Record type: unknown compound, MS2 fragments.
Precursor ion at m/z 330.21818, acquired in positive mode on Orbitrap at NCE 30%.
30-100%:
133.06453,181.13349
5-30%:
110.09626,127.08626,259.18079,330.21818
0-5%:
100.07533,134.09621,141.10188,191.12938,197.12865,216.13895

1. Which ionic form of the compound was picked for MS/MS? [M+H]+
2. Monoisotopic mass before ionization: 329.2103
3. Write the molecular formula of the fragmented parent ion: C19H28N3O2+
4. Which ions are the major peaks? 259.18079 C16H23N2O+; 216.13895 C14H18NO+; 197.12865 C10H17N2O2+; 181.13349 C10H17N2O+; 133.06453 C9H9O+; 127.08626 C6H11N2O+; 110.09626 C7H12N+
5. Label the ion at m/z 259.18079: C16H23N2O+
6. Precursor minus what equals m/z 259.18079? C3H5NO
7. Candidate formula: C19H27N3O2
8. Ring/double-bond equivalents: 8
9. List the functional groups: amide, lactam, tertiary amine, benzene ring, piperidine
10. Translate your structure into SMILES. CCc1ccccc1C(=O)NC1CCN(C2CCN(C)C2=O)CC1
